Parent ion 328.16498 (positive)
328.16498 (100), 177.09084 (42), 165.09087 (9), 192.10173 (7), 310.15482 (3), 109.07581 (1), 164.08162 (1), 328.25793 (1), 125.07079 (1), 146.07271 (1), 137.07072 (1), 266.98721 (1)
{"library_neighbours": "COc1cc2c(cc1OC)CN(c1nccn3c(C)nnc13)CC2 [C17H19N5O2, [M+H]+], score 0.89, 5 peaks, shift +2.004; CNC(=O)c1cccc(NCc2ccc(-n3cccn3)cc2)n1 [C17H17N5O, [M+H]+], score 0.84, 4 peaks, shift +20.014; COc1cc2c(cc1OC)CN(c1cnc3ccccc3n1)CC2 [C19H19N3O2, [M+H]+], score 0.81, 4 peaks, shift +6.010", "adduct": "[M+H]+", "candidate_formulas": "C18H21N3O3 (-1.8 ppm), C13H24F3N3OS (-4.6 ppm), C12H27Cl2N5O (-4.8 ppm); 19 CHNOPSFCl formulas within 5 ppm", "formula": "C18H21N3O3", "fragments": "192.10173 C11H14NO2+; 177.09084 C11H13O2+; 165.09087 C10H13O2+", "smiles": "COc1cc2c(cc1OC)CN(C(=O)c1nc(C)cc(C)n1)CC2", "instrument": "Orbitrap ID-X", "collision_energy": "NCE 20"}
